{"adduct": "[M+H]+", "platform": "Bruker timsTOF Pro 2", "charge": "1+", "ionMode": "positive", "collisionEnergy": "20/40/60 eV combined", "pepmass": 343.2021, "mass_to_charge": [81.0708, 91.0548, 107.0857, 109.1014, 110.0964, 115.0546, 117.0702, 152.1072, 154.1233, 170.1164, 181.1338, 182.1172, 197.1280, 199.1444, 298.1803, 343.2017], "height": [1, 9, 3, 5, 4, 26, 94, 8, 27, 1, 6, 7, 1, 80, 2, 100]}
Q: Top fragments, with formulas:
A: 199.1444 C10H19N2O2+, 154.1233 C9H16NO+, 117.0702 C9H9+
Q: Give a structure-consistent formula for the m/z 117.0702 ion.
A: C9H9+
Q: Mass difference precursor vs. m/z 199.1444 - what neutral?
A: C10H8O
Q: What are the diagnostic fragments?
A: 91.0548 = benzyl/tropylium
Q: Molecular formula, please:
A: C20H26N2O3
Q: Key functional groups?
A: amide, benzene ring, piperidine
Q: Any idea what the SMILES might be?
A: NC(=O)C1CCC(C2CCN(C(=O)C3Cc4ccccc4C3)CC2)O1
